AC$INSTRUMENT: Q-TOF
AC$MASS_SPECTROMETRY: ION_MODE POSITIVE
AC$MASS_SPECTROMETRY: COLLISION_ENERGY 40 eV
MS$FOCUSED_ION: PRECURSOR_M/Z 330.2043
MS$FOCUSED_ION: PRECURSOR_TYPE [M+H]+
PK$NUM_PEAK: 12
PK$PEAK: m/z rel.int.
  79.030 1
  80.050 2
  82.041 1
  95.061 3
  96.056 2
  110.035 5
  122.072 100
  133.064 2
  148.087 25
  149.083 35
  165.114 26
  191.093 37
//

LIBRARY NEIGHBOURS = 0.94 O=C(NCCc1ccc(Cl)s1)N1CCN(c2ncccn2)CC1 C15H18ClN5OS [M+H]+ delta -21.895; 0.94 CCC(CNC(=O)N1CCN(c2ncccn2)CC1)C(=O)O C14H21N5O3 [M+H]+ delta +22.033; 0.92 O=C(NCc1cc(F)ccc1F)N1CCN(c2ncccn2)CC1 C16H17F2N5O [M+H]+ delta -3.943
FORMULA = C16H23N7O
FRAGMENTS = 191.093 C9H11N4O+; 165.114 C8H13N4+; 149.083 C7H9N4+; 148.087 C8H10N3+; 122.072 C6H8N3+; 110.035 C4H4N3O+
SMILES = CC(C)(C)n1cc(NC(=O)N2CCN(c3ncccn3)CC2)cn1
